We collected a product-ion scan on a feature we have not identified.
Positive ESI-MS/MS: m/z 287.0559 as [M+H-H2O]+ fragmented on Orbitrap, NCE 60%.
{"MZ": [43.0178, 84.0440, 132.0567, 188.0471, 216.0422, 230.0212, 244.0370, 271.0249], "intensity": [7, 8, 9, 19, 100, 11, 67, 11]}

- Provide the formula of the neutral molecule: C15H12O7
- Give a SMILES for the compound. COc1cc2oc3c(c(=O)c2c(C(=O)O)c1O)COC(C)=C3
- Which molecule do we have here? 8-hydroxy-7-methoxy-3-methyl-10-oxo-1H-pyrano[4,3-b]chromene-9-carboxylic acid
